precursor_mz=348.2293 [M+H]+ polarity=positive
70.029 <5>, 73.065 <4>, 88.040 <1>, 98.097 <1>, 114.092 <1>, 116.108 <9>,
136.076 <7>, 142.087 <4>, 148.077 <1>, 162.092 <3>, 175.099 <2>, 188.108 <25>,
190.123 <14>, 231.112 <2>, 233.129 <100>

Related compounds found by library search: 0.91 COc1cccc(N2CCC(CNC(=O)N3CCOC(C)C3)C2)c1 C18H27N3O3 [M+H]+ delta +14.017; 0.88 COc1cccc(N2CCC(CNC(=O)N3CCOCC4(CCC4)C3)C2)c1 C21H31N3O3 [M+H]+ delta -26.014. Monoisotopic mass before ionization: 347.2209. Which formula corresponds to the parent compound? C19H29N3O3. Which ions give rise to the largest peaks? 233.129 C13H17N2O2+; 190.123 C12H16NO+; 188.108 C12H14NO+; 142.087 C7H12NO2+; 136.076 C8H10NO+; 116.108 C6H14NO+; 73.065 C4H9O+; 70.029 C3H4NO+. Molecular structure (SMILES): COc1cccc(N2CCC(CNC(=O)N3CCOC(C)(C)C3)C2)c1. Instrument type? Bruker timsTOF Pro 2. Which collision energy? 40 eV. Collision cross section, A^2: 185.9.
